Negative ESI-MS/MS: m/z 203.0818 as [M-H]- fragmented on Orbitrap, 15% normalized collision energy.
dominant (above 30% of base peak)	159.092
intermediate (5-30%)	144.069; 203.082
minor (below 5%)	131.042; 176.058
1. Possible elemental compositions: C6H13ClN6 (+0.3 ppm), C6H12F4N2O (+2.5 ppm), C11H12N2O2 (-3.9 ppm)
2. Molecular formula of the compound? C11H12N2O2
3. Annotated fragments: 159.092 C10H11N2-; 144.069 C9H8N2-
4. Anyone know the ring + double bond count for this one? 7
5. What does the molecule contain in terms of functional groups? carboxylic acid; benzene ring; imidazole
6. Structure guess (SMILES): CCc1nc2ccccc2n1CC(=O)O
